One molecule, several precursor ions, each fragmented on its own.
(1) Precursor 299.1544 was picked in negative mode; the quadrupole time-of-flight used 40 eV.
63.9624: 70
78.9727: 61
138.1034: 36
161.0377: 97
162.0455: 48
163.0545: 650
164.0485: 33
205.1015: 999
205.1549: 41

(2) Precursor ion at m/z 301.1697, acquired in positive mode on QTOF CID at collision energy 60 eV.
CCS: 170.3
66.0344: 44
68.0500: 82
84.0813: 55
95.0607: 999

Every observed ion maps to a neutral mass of 300.1617 from 299.1544 as [M-H]-; 300.1624 from 301.1697 as [M+H]+.
1. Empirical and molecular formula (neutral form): C13H24N4O2S
2. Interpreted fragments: from the [M-H]- precursor, 205.1015 C8H17N2O2S-; 163.0545 C5H11N2O2S-; 161.0377 C5H9N2O2S-; 78.9727 HNO2S-; 63.9624 O2S-
3. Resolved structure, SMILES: CCCS(=O)(=O)NC1CCN(Cc2c[nH]nc2C)CC1
